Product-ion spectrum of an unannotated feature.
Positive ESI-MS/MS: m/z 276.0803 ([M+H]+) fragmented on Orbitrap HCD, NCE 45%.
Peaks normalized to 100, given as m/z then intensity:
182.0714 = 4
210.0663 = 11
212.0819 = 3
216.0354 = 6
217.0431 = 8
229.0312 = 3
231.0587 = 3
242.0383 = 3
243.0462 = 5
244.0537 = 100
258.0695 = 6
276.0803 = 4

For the [M+H]+ case the neutral comes to 276.0803 - 1.0073 = 275.0730 Da.
Searched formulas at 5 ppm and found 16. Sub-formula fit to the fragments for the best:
C7H12F3N3O5 +0.4 ppm, 84%
C13H13N3O2S +0.6 ppm, 98%
C12H15ClFNO3 +2.1 ppm, 84%
C11H15FNO4P +2.7 ppm, 76%
C8H8F3N7O -4.4 ppm, 12%
m/z 210.0663 unexplained by C7H12F3N3O5; explained by C13H13N3O2S as C12H8N3O+.
The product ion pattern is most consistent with C13H13N3O2S (mass error +0.6 ppm, RDBE 9).
Here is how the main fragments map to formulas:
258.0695 C13H12N3OS+, loss of water (H2O)
244.0537 C12H10N3OS+, loss of methanol (CH4O)
243.0462 C12H9N3OS+, loss of CH5O
217.0431 C11H9N2OS+, loss of C2H5NO
216.0354 C11H8N2OS+, loss of C2H6NO
212.0819 C12H10N3O+, loss of CH4OS
210.0663 C12H8N3O+, loss of CH6OS
182.0714 C11H8N3+, loss of C2H6O2S
Cleavage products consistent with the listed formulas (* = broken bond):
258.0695 *N=Cc1nc(-c2ccccn2)cc(OC)c1SC
244.0537 *c1cc(-c2ccccn2)nc(C=NO)c1SC
243.0462 *c1cc(-c2ccccn2)nc(C=NO)c1SC
212.0819 *N=Cc1nc(-c2ccccn2)cc(OC)c1*
What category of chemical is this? Organoheterocyclic compounds > Pyridines and derivatives > Bipyridines and oligopyridines
Matched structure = Collismycin A, C13H13N3O2S, c1(SC)c(OC)cc(-c2ccccn2)nc1C=NO
